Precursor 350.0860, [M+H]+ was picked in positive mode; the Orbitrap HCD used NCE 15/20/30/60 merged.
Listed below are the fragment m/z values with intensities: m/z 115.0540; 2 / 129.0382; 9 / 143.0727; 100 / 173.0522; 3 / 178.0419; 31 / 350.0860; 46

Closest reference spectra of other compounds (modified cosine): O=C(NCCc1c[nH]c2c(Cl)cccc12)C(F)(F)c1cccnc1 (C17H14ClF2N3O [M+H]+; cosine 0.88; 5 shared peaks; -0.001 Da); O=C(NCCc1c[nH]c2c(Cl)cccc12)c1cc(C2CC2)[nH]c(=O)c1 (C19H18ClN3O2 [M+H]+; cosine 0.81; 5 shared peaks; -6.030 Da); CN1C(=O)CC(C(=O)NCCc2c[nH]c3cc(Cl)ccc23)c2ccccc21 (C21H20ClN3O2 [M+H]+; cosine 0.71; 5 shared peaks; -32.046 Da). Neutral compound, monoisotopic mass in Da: 349.0793. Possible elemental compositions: C8H18F2N5O4PS (+0.6 ppm), C15H18F3NOS2 (+1.5 ppm), C17H14ClF2N3O (-1.8 ppm), C12H17ClFN5O2S (+3.4 ppm), C20H15NO3S (+4.2 ppm); 48 CHNOPSFCl formulas within 5 ppm. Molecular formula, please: C17H14ClF2N3O. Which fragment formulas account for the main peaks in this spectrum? 178.0419 C10H9ClN+; 143.0727 C10H9N+; 129.0382 C6H5F2N+. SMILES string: O=C(NCCc1c[nH]c2ccc(Cl)cc12)C(F)(F)c1cccnc1.
